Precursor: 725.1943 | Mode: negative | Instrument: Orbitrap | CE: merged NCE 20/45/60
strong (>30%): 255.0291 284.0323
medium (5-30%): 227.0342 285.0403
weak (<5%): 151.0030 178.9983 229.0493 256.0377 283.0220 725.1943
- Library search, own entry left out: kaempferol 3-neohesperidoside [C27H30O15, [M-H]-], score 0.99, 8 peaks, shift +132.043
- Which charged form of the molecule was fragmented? [M-H]-
- Formula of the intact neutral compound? C32H38O19
- Precursor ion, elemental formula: C32H37O19-
- Fragment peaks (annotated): 285.0403 C15H9O6-; 284.0323 C15H8O6-; 255.0291 C14H7O5-
- What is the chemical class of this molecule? Phenylpropanoids and polyketides / Flavonoids
- Identified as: Camelliaside B
- Best-matching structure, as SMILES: C1(O)C(OC2C(Oc3c(-c4ccc(O)cc4)oc4cc(O)cc(O)c4c3=O)OC(COC3OC(C)C(O)C(O)C3O)C(O)C2O)OCC(O)C1O
- Which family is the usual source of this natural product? Fabaceae
